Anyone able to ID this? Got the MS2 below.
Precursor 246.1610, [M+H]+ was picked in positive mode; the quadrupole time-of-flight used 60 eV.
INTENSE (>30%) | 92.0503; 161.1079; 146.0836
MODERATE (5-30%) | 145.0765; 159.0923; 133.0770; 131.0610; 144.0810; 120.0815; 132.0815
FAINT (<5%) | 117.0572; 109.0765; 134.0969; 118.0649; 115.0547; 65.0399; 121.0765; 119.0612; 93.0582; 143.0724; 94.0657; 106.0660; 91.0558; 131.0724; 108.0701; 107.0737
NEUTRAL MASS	245.1528
PRECURSOR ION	C14H20N3O+
FRAGMENTS	161.1079 C10H13N2+; 159.0923 C10H11N2+; 146.0836 C9H10N2+; 145.0765 C9H9N2+; 92.0503 C6H6N+
FORMULA	C14H19N3O
RDBE	7
GROUPS	amide; aniline nitrogen; pyridine; pyrrolidine
SMILES	Cc1cccc(N2CCCC2C(=O)NC2CC2)n1
